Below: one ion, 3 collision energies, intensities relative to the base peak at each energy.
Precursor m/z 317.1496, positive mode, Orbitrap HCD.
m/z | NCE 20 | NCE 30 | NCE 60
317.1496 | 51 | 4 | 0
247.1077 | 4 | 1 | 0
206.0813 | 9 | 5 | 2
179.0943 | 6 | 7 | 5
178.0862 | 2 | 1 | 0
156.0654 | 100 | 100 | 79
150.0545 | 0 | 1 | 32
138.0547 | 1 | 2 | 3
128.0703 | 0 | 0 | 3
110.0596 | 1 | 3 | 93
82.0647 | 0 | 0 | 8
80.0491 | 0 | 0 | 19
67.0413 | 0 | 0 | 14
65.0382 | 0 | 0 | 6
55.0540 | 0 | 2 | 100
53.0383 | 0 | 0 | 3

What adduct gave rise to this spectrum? [M+H]+. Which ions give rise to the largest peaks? 150.0545 C8H8NO2+; 110.0596 C6H8NO+; 80.0491 C5H6N+; 67.0413 C4H5N+. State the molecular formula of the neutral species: C17H20N2O4. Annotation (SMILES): CCCc1nc(C(=O)N2CC(C)Oc3ccc(OC)cc32)co1.
